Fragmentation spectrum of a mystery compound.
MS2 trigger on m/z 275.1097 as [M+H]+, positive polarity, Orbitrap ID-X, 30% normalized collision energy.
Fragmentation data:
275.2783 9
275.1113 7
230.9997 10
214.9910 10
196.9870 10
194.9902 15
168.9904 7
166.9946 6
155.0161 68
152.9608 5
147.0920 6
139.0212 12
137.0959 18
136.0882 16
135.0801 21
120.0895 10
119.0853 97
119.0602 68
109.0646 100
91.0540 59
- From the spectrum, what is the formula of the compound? C16H18O2S
- Can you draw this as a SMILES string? Cc1ccc(S(=O)(=O)c2c(C)cc(C)cc2C)cc1
